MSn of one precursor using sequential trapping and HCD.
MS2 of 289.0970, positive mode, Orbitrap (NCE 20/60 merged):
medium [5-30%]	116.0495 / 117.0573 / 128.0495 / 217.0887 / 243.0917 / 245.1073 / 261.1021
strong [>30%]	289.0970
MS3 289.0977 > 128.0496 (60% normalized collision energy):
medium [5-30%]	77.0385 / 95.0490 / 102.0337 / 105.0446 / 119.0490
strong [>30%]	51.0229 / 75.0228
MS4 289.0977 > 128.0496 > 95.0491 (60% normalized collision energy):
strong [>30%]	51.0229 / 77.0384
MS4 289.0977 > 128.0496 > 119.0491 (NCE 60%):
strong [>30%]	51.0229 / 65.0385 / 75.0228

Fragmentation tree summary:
C18H13N2O2+ -(C9H7NO2)-> C9H6N+
How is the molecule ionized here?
[M+H]+
Assigned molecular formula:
C18H12N2O2
What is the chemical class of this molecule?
Quinoline carboxylic acids
Compound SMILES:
O=C(O)c1cc(-c2c[nH]c3ccccc23)nc2ccccc12
